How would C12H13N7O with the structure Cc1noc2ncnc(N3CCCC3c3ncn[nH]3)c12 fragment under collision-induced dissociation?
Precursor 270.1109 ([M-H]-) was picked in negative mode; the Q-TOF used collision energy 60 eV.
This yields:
(118.042) 4
(108.058) 100
(106.042) 42
(94.042) 10
(81.033) 5
(78.035) 4
(66.036) 7
